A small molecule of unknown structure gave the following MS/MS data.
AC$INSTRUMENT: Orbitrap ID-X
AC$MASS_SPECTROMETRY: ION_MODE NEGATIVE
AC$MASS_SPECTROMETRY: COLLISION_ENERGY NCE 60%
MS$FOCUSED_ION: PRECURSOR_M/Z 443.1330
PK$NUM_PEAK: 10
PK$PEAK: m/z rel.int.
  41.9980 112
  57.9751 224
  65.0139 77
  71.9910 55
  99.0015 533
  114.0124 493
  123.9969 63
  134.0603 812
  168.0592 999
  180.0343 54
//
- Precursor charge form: [M-H]-
- Formula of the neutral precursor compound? C20H24N6O2S2
- Annotation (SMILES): S(CC(=O)Nc1nccs1)c1nnc(C(NC(=O)c2cccc(C)c2)C(C)C)n1C
